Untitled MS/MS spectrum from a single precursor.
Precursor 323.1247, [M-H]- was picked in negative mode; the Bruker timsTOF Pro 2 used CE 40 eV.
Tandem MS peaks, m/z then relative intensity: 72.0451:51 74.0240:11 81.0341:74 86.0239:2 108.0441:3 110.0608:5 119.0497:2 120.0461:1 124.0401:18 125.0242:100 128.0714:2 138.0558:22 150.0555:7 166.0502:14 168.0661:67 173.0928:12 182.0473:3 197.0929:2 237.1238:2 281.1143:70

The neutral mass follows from [M-H]- as 323.1247 + 1.0073 = 324.1320 Da.
Exam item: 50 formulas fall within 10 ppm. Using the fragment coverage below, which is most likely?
C15H20N2O6 -0.5 ppm, 99%
C9H21N6O5P +2.7 ppm, 99%
C11H16N8O4 +7.8 ppm, 99%
Fragment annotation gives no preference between C15H20N2O6 and C11H16N8O4; C15H20N2O6 is the formula (-0.5 ppm, RDBE 7).
The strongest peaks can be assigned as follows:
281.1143 C13H17N2O5-, loss of ketene (C2H2O)
168.0661 C8H10NO3-, loss of C7H9NO3
138.0558 C7H8NO2-, loss of C8H11NO4
125.0242 C6H5O3-, loss of C9H14N2O3
124.0401 C6H6NO2-, loss of C9H13NO4
81.0341 C5H5O-, loss of C10H14N2O5
72.0451 C3H6NO-, loss of C12H13NO5
Interpreted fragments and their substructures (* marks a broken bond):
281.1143 *N(CC(=O)O)CC1CN(C(=O)c2ccoc2C)CCO1
168.0661 *OCCN(*)C(=O)c1ccoc1C
124.0401 *N(*)C(=O)c1ccoc1C
81.0341 *c1ccoc1C
Everything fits CC(=O)N(CC(=O)O)CC1CN(C(=O)c2ccoc2C)CCO1, a C15H20N2O6 molecule.
